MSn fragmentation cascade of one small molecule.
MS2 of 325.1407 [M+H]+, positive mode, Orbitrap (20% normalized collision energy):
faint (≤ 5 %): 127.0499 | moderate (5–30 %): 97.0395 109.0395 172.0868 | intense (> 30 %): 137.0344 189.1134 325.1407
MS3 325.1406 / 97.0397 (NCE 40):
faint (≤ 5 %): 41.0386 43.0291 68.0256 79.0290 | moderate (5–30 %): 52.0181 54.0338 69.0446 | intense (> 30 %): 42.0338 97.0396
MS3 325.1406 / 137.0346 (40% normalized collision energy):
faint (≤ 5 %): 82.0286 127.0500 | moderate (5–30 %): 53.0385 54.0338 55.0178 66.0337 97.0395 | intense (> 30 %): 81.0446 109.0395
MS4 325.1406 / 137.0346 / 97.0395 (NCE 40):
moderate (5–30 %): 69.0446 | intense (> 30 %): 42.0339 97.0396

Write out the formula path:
C16H17N6O2+, minus C12H12N4O gives C4H5N2O+
C16H17N6O2+, minus C10H12N4 gives C6H5N2O2+, minus C2O gives C4H5N2O+
Formula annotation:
C16H16N6O2
Propose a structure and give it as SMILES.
Cn1nccc1-c1cncc(CNC(=O)Cn2ncccc2=O)c1
